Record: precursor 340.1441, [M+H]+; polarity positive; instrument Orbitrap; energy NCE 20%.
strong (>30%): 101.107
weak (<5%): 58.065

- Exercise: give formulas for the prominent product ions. 101.107 C5H13N2+
- Write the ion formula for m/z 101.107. C5H13N2+
- Suggest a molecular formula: C14H21N5O3S
- How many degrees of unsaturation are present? 7
- Structure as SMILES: CN1CCN(C(=O)Nc2ccc3c(c2)N(C)S(=O)(=O)N3C)CC1
